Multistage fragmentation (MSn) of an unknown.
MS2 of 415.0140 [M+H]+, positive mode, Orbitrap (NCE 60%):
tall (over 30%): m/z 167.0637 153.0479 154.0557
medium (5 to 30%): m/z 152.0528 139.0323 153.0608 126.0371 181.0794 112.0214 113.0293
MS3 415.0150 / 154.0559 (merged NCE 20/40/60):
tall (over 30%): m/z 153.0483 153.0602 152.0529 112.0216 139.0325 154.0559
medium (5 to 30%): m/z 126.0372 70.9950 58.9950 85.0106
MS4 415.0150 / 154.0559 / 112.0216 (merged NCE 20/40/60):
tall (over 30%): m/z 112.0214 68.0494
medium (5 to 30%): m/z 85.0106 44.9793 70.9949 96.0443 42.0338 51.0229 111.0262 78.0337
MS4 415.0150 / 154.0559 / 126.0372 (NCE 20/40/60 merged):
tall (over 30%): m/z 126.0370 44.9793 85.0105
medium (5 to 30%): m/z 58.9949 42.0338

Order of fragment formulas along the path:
C16H20BrN2O2S2+, minus C9H10BrO2S gives C7H10N2S+, minus C2H4N gives C5H6NS+
C16H20BrN2O2S2+, minus C9H10BrO2S gives C7H10N2S+, minus CH2N gives C6H8NS+
Neutral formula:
C16H19BrN2O2S2
Connectivity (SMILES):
C1(N(C)S(=O)(=O)c2cc(C)ccc2Br)CCCc2nc(C)sc21
